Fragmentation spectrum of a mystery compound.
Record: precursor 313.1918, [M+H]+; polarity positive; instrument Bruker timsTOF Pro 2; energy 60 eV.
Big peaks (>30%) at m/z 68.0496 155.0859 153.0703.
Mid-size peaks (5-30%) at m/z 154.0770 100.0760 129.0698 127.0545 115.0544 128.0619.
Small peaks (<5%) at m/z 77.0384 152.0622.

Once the [M+H]+ adduct is accounted for, M = 313.1918 - 1.0073 = 312.1845 Da.
Candidate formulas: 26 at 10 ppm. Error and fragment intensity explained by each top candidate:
C10H26FN6O2P +2.0 ppm, 79%
C19H24N2O2 +2.4 ppm, 100%
C9H22F2N8O2 +3.7 ppm, 84%
Looks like C19H24N2O2 is the answer: fragments fit, +2.4 ppm, RDBE 9.
Proposed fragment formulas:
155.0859 C12H11+, loss of C7H14N2O2
154.0770 C12H10+, loss of C7H15N2O2
153.0703 C12H9+, loss of C7H16N2O2
129.0698 C10H9+, loss of C9H16N2O2
127.0545 C10H7+, loss of C9H18N2O2
100.0760 C5H10NO+, loss of C14H15NO
68.0496 C4H6N+, loss of C15H19NO2
Identification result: (2S,4S)-4-methoxy-N-methyl-N-[2-(naphthalen-1-yl)ethyl]pyrrolidine-2-carboxamide (C19H24N2O2) with SMILES COC1CNC(C(=O)N(C)CCc2cccc3ccccc23)C1.
